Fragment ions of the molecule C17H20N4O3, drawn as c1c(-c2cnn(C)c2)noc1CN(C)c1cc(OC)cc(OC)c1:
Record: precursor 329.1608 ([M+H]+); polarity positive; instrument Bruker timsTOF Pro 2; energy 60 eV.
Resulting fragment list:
Peak m/z              relative abundance    Annotation
=================================================================
138.0918              1.00                  C8H12NO+
123.0682              0.40
136.0764              0.33                  C8H10NO+
122.0607              0.31                  C7H8NO+
106.0655              0.31                  C7H8N+
107.0734              0.31                  C7H9N+
137.0836              0.29
166.0866              0.27                  C9H12NO2+
108.0809              0.23                  C7H10N+
180.1021              0.22                  C10H14NO2+
165.0795              0.21
108.0563              0.19                  C5H6N3+
